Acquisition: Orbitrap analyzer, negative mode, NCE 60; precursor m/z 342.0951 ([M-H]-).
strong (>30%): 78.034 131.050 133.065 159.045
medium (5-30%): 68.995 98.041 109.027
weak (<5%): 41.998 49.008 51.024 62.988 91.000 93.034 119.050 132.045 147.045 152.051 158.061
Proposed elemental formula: C16H16F3NO4. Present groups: carboxylic acid; amide; benzene ring; pyrrolidine; trifluoromethyl. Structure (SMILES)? O=C(C1COc2ccccc2C1)N1CCC(C(=O)O)(C(F)(F)F)C1.
